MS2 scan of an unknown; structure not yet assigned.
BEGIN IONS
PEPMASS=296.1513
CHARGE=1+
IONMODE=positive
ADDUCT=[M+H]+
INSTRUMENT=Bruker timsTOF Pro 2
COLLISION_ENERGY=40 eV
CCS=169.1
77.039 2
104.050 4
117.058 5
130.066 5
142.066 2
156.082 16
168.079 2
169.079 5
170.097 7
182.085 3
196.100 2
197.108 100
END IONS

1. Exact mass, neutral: 295.1433
2. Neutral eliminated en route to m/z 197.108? C3H5N3O
3. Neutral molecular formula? C16H17N5O
4. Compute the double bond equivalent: 11
5. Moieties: benzene ring; pyrazole
6. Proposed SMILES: Cn1cnn(Cc2nn(-c3ccccc3)c3c2CCC3)c1=O
